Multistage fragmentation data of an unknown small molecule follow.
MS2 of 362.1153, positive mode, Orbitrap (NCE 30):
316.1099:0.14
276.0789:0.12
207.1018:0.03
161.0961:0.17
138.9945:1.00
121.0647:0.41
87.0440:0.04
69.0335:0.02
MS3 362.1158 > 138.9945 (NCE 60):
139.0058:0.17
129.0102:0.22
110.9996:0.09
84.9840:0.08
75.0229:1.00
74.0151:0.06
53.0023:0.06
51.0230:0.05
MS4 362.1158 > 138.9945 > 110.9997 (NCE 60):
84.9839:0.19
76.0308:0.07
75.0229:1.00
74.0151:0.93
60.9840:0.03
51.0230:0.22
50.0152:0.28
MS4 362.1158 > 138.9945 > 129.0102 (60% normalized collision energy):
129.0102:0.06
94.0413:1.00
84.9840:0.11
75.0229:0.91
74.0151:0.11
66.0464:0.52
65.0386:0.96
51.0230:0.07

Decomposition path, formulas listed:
C19H21ClNO4+ -(C12H17NO3)-> C7H4ClO+ -(CO)-> C6H4Cl+
Question: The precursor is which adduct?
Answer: [M+H]+
Question: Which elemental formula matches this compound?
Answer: C19H20ClNO4
Question: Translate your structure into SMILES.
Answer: CC(C)(Oc1ccc(CCNC(=O)c2ccc(Cl)cc2)cc1)C(=O)O
Question: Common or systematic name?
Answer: bezafibrate
